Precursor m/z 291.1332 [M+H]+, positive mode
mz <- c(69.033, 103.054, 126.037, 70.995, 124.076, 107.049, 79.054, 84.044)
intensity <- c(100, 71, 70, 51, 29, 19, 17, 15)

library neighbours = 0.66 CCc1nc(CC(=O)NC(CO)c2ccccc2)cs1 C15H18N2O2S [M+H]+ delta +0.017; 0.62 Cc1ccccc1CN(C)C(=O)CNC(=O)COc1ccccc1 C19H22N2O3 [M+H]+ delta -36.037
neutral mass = 290.1267
candidate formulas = C10H18F4N2O3 (+2.0 ppm), C15H18N2O4 (-2.5 ppm), C14H21F2O2P (+4.1 ppm), C8H18N8O2S (-4.9 ppm); 15 CHNOPSFCl formulas within 5 ppm
formula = C15H18N2O4
precursor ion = C15H19N2O4+
fragments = 124.076 C7H10NO+; 107.049 C7H7O+; 103.054 C8H7+; 79.054 C6H7+; 69.033 C4H5O+
smiles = C1(=O)NC(=O)CCC1NC(=O)CCCOc1ccccc1
instrument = Orbitrap ID-X
collision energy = NCE 60%
